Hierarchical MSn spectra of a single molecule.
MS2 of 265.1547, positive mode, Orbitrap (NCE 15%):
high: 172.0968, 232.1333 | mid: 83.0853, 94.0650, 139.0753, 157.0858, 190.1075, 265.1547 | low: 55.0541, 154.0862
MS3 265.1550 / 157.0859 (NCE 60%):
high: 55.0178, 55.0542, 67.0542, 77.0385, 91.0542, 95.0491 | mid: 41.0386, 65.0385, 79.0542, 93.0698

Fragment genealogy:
C14H21N2O3+, minus C6H8N2 gives C8H13O3+
Which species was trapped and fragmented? [M+H]+. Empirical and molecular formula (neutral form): C14H20N2O3. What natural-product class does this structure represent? Amino acids and Peptides > Small peptides > Dipeptides. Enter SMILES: O=C(CCCCCCC(=O)Nc1ccccc1)NO. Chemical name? Vorinostat. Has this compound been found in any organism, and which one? Humicola fuscoatra.
